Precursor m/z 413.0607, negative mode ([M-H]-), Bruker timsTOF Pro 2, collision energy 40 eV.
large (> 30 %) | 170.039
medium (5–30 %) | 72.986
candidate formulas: C17H20Cl2N4O2S (-1.0 ppm), C16H24Cl2O6S (+2.2 ppm), C17H15N6O3PS (+3.8 ppm); 284 CHNOPSFCl formulas within 10 ppm
formula: C17H20Cl2N4O2S
smiles: C(NC(=O)Nc1nnc(C2CCCO2)s1)C(C)(C)c1ccc(Cl)c(Cl)c1
